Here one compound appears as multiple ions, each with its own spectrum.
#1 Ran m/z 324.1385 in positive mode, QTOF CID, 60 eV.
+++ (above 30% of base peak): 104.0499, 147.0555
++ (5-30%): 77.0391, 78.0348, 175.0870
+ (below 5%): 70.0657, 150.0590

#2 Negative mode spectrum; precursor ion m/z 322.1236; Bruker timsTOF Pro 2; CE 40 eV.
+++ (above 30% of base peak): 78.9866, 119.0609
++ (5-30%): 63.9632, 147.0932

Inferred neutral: 323.1312 from 324.1385 as [M+H]+, 323.1309 from 322.1236 as [M-H]-
- Deduce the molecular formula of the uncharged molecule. C15H21N3O3S
- Exercise: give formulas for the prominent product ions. from the [M-H]- precursor, 147.0932 C9H11N2-; 119.0609 C7H7N2-; 78.9866 CH3O2S-; 63.9632 O2S-
- Write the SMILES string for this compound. O=S(C)(=O)C1CCN(C(=O)Nc2ccc(C3CCC3)cn2)C1
